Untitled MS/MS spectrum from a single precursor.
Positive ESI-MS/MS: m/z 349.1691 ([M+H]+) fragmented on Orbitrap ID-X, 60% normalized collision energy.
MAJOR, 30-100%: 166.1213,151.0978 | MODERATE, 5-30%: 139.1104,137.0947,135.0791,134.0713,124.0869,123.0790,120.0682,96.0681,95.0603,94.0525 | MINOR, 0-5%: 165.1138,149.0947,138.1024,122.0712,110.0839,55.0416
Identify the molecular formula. C17H24N4O2S
Give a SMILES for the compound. Cc1cc(C)c(S(=O)(=O)Nc2c(C)nc(N(C)C)nc2C)cc1C
